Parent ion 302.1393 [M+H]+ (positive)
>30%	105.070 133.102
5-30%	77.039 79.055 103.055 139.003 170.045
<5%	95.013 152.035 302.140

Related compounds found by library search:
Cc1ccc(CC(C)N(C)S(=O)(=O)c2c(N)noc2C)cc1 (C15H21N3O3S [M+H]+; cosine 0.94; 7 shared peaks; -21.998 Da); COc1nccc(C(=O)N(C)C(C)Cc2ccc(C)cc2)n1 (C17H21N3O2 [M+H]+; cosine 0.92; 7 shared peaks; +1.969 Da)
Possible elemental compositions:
C10H19N7O2S (-0.2 ppm), C17H19NO4 (+2.0 ppm), C11H20N5O3P (+5.5 ppm), C18H20FNS (+6.6 ppm), C10H24FN3O2S2 (+8.7 ppm); 32 CHNOPSFCl formulas within 10 ppm
Provide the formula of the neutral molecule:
C17H19NO4
Formula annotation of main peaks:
170.045 C7H8NO4+; 133.102 C10H13+; 105.070 C8H9+
Which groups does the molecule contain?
carboxylic acid; amide; benzene ring; furan
Best-matching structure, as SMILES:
Cc1ccc(CC(C)N(C)C(=O)c2ccc(C(=O)O)o2)cc1
Substance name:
5-{methyl[1-(4-methylphenyl)propan-2-yl]carbamoyl}furan-2-carboxylic acid
Which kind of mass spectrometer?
Bruker timsTOF Pro 2
Which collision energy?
20/40/60 eV combined
Collision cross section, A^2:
167.5
